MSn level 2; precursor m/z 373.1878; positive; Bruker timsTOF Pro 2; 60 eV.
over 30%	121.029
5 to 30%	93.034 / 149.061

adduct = [M+H]+
candidate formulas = C19H24N4O4 (+2.1 ppm), C15H32O8S (-3.4 ppm), C20H25FN4S (+5.7 ppm); 72 CHNOPSFCl formulas within 10 ppm
formula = C19H24N4O4
groups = amide; benzene ring; pyrazole
name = 2-[(4-ethoxyphenyl)formamido]-N-{1-[(oxolan-2-yl)methyl]-1H-pyrazol-4-yl}acetamide
smiles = CCOc1ccc(C(=O)NCC(=O)Nc2cnn(CC3CCCO3)c2)cc1
